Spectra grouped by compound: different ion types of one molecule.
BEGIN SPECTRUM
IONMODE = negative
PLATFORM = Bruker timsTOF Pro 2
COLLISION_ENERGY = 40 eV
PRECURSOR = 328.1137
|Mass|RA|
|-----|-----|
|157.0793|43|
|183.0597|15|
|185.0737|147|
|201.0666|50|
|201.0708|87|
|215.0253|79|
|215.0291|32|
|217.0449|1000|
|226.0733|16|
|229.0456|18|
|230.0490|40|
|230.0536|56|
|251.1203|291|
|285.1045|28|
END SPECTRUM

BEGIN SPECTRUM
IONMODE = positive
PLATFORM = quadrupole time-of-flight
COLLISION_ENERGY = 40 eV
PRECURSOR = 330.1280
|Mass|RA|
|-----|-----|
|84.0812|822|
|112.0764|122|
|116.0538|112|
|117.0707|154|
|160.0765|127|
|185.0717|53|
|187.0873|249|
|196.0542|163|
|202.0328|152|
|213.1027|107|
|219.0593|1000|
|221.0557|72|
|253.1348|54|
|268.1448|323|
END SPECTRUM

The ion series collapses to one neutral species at 329.1210 from 328.1137 as [M-H]-; 329.1207 from 330.1280 as [M+H]+.
State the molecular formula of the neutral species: C17H19N3O2S. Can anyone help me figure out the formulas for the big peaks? from the [M-H]- precursor, 230.0536 C12H10N2OS-, 217.0449 C11H9N2OS-, 215.0291 C11H7N2OS-, 185.0737 C11H9N2O-. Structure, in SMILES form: Cc1c(-c2ccccc2)[nH]c(SC2CCCCNC2=O)nc1=O.
